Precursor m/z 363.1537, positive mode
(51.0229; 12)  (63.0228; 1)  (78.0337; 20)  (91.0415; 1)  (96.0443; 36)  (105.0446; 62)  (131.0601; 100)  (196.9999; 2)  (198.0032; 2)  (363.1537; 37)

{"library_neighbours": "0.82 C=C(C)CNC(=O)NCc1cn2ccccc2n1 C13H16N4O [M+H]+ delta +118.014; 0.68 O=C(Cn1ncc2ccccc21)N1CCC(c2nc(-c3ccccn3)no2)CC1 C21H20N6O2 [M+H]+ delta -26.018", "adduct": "[M+H]+", "neutral_mass": "362.1467", "formula": "C17H17F3N6", "precursor_ion": "C17H18F3N6+", "fragments": "131.0601 C8H7N2+, 105.0446 C6H5N2+, 78.0337 C5H4N+, 51.0229 C4H3+", "smiles": "c1cccc2nc(CN3CCN(c4cc(C(F)(F)F)ncn4)CC3)cn12", "instrument": "Orbitrap ID-X, MSn scans merged into one pseudo-MS2", "collision_energy": "NCE 20/30/40/60 merged"}
